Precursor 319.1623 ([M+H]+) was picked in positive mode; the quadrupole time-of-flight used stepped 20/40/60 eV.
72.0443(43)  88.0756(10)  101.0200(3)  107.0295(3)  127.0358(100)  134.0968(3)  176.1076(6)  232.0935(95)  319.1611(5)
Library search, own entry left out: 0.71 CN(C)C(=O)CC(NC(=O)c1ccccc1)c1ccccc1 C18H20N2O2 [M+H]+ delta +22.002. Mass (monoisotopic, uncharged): 318.1544. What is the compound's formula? C18H20F2N2O. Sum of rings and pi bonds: 9. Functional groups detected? amide; secondary amine; benzene ring; aryl fluoride. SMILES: CN(C)C(=O)CC(NCc1cc(F)cc(F)c1)c1ccccc1.
